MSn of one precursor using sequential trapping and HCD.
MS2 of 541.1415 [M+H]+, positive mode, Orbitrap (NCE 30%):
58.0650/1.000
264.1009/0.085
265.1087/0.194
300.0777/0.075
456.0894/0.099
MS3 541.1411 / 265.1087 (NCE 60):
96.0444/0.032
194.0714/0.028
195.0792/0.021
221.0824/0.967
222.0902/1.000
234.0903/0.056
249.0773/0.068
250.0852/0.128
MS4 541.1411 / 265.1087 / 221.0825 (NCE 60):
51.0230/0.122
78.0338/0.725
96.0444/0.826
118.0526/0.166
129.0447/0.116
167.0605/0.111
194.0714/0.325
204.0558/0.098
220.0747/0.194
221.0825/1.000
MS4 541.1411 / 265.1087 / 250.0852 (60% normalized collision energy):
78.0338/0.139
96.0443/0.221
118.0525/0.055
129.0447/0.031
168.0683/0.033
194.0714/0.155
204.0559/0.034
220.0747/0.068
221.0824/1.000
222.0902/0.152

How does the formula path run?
C25H26ClN6O4S+, minus C10H13ClN2O3S gives C15H13N4O+, minus CH3 gives C14H10N4O+
- Molecular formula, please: C25H25ClN6O4S
- Name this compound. Pilaralisib
- Putative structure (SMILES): COc1ccc(Cl)c(Nc2nc3ccccc3nc2NS(=O)(=O)c2cccc(NC(=O)C(C)(C)N)c2)c1
